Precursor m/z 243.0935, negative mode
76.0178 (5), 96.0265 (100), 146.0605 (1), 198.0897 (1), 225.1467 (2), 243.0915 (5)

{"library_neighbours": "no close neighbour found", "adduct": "[M-H]-", "neutral_mass": "244.1012", "formula": "C14H13FN2O", "smiles": "CCc1ccc(NC(=O)c2ccncc2F)cc1", "instrument": "Bruker timsTOF Pro 2", "collision_energy": "20 eV", "ccs": "157.7"}
